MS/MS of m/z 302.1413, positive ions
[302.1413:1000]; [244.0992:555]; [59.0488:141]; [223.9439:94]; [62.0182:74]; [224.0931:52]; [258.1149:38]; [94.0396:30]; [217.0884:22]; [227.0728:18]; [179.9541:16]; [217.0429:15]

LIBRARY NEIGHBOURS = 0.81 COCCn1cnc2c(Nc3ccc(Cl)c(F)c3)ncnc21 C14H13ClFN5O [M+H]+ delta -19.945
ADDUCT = [M+H]+
FORMULA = C15H16FN5O
SMILES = COCCn1cnc2c(Nc3cc(F)ccc3C)ncnc21
NAME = N-(5-fluoro-2-methylphenyl)-9-(2-methoxyethyl)-9H-purin-6-amine
INSTRUMENT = Orbitrap ID-X
COLLISION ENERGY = merged NCE 20/45/60
